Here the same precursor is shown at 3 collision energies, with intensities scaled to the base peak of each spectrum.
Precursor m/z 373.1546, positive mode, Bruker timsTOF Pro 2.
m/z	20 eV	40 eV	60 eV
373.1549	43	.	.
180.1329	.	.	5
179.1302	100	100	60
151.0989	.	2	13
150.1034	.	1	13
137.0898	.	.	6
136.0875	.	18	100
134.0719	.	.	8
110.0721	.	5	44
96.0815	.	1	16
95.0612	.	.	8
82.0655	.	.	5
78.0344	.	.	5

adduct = [M+H]+
formula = C18H21ClN6O
smiles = Cc1nc(C2CCCN(CCc3nc(-c4ccc(Cl)cc4)no3)C2)n[nH]1
